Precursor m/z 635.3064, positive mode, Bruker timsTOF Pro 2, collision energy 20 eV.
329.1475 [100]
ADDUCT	[2M+Na]+
FORMULA	C16H22N2O4
FRAGMENTS	329.1475 C16H22N2NaO4+
